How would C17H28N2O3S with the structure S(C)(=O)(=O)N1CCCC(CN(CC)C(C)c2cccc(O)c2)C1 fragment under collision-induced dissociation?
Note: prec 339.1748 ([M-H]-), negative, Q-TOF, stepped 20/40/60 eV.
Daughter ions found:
Mass: 119.0501 121.0650 261.1984 339.1758
int: 43 4 40 100
assignment: [C8H7O-] [C8H9O-] [C16H25N2O-] [C17H27N2O3S-]
Collision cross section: 189.6
